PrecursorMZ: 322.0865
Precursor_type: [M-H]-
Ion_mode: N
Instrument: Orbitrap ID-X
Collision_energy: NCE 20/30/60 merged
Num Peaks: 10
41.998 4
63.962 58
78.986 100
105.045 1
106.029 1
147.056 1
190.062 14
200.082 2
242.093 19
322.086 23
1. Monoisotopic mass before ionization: 323.0940
2. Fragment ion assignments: 242.093 C13H12N3O2-, 190.062 C9H8N3O2-, 78.986 CH3O2S-, 63.962 O2S-, 41.998 CNO-
3. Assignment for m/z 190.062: C9H8N3O2-
4. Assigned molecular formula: C14H17N3O4S
5. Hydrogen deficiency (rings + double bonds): 8
6. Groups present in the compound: amide; pyrrolidine; furan; pyrazole
7. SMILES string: Cc1ccc(-c2cc(C(=O)N3CCC(S(C)(=O)=O)C3)n[nH]2)o1
